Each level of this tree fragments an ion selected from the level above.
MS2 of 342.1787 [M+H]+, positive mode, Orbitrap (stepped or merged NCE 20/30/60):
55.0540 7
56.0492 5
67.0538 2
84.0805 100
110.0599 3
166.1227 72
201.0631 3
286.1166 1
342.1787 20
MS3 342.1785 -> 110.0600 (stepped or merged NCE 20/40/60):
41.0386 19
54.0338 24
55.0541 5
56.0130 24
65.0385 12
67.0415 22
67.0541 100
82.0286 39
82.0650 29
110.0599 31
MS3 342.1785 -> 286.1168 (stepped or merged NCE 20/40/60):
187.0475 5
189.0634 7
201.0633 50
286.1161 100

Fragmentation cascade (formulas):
C17H23F3N3O+ -(C11H15F3N2)-> C6H8NO+
C17H23F3N3O+ -(C4H8)-> C13H15F3N3O+
Formula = C17H22F3N3O
Smiles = CN(c1ncccc1C(F)(F)F)C1CCCN(C(=O)CC2CC2)C1
